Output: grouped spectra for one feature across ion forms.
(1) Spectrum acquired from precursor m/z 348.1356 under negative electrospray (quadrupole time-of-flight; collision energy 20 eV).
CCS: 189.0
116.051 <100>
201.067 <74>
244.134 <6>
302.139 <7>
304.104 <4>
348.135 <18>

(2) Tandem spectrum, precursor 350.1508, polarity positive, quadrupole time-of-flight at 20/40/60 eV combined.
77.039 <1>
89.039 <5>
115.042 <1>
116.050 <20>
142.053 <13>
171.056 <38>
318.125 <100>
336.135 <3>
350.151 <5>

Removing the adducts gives 349.1429 from 348.1356 as [M-H]-, 349.1435 from 350.1508 as [M+H]+.
FORMULA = C20H19N3O3
FRAGMENTS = from the [M+H]+ precursor, 318.125 C19H16N3O2+, 171.056 C10H7N2O+, 142.053 C9H6N2+, 116.050 C8H6N+, 89.039 C7H5+
SMILES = C(=O)(Nc1c(C)cccc1C)c1cc(C(=O)OC)nn1-c1ccccc1
